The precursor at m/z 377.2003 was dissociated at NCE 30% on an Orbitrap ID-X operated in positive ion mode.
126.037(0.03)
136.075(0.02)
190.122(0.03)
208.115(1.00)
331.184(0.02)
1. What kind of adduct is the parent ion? [M+H]+
2. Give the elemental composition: C19H28N4O2S
3. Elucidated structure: C1COCCC1(O)c1cn(Cc2nc3c(s2)C(C)(C)CC(C)(C)C3)nn1
